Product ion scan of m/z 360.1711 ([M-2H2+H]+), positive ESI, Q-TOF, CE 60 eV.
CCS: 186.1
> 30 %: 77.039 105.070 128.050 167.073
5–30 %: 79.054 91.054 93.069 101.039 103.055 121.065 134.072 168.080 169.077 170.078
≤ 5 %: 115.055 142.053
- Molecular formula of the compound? C22H25N3O2
- Assign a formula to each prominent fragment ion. 128.050 C9H6N+, 105.070 C8H9+, 77.039 C6H5+
- Key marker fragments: 91.054 = benzyl/tropylium, 77.039 = phenyl
- Anyone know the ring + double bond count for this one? 12
- Report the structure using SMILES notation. Cc1ccc(C)c(OCCN2Cc3ccccc3CC2c2nnc(C)o2)c1
